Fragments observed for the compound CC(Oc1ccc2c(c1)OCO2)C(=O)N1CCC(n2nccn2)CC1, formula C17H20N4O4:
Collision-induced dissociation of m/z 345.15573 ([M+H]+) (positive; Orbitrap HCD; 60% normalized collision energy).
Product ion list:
55.05399;0.03, 56.04921;0.07, 68.04913;0.22, 70.03965;0.04, 79.05385;0.04, 82.06479;0.70, 83.07259;1.00, 84.08043;0.24
96.08039;0.03, 107.04887;0.11, 110.09613;0.06, 135.04388;0.23, 138.03095;0.05, 138.09120;0.02, 165.05463;0.15, 179.12912;0.04
